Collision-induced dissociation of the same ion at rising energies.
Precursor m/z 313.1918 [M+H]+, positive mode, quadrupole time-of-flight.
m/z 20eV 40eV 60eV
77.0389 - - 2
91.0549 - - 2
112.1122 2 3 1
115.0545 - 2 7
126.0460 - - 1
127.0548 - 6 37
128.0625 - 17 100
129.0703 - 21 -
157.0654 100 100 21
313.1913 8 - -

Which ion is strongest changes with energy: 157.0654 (C11H9O+) at the low end, 128.0625 (C10H8+) at the high end.
1. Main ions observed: 157.0654 C11H9O+, 129.0703 C10H9+, 128.0625 C10H8+, 127.0548 C10H7+
2. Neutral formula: C19H24N2O2
3. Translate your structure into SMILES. CC1CCN(CC(=O)NC(c2ccccc2)c2ccco2)CC1
